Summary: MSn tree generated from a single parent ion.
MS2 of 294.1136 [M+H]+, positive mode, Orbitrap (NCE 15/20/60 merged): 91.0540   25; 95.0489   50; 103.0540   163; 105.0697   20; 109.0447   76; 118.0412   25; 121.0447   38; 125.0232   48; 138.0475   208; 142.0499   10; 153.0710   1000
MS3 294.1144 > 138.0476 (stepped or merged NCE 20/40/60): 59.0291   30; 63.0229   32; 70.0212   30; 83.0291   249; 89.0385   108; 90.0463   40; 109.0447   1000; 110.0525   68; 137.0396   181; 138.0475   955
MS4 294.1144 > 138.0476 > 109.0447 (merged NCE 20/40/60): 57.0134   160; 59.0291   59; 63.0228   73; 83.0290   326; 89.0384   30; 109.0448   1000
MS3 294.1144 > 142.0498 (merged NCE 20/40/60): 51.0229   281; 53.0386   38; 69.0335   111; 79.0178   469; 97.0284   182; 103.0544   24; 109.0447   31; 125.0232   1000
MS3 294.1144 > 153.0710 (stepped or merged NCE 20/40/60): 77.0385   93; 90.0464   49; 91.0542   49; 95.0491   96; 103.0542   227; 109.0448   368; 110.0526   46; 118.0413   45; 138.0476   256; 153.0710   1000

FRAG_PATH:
C15H17FNO4+ -(C7H10NO3)-> C8H7FO+ -(CHO)-> C7H6F+
C15H17FNO4+ -(C9H9FO)-> C6H8NO3+
C15H17FNO4+ -(C6H7NO3)-> C9H10FO+
Q: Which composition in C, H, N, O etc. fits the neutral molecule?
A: C15H16FNO4
Q: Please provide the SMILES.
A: CC(NCc1ccc(C(=O)O)o1)c1ccc(OC)c(F)c1
Q: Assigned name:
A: 5-({[1-(3-fluoro-4-methoxyphenyl)ethyl]amino}methyl)furan-2-carboxylic acid
